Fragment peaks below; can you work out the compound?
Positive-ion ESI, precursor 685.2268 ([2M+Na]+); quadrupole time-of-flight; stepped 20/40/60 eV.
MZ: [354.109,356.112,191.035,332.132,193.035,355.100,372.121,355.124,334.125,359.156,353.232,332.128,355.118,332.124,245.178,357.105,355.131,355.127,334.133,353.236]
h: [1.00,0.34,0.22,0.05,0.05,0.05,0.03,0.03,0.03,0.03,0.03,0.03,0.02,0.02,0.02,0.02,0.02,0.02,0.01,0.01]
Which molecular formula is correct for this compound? C16H18ClN5O
SMILES: CCCCc1nnc(NCc2cnn(-c3ccc(Cl)cc3)c2)o1
